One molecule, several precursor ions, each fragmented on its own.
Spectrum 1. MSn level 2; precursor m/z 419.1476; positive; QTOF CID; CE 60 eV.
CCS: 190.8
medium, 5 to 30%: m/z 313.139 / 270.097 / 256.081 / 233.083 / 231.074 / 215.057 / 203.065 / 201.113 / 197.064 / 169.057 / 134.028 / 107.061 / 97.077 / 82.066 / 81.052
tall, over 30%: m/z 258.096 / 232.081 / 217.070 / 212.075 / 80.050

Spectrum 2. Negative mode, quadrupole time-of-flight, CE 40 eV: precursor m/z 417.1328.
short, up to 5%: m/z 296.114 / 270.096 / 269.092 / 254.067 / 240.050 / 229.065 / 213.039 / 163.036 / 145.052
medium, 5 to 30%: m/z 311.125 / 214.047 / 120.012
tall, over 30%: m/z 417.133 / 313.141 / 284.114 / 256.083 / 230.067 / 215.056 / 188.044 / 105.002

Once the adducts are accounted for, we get 418.1403 from 419.1476 as [M+H]+, 418.1401 from 417.1328 as [M-H]-.
Neutral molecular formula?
C16H21F3N6O2S
Assign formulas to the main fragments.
from the [M+H]+ precursor, 258.096 C10H11F3N5+, 232.081 C8H9F3N5+, 217.070 C8H8F3N4+, 212.075 C8H8F2N5+, 80.050 C5H6N+
Annotated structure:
c1(C)c(NC2CCN(S(=O)(=O)C3CC3)CC2)nn2c(C(F)(F)F)nnc2c1C
